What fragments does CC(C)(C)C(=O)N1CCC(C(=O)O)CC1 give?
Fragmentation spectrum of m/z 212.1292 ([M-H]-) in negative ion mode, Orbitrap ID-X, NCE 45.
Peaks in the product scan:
41.9981 21
100.0763 100
168.1388 31
212.1285 20
